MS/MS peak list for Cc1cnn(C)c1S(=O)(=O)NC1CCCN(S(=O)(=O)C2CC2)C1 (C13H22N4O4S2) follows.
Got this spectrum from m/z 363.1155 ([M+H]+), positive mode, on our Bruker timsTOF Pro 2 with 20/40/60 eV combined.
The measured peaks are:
[84.0817,0.14]; [97.0764,0.55]; [124.1125,0.11]; [134.0276,0.29]; [188.0746,0.45]; [203.0858,0.09]; [267.0472,0.14]; [363.1159,1.00]
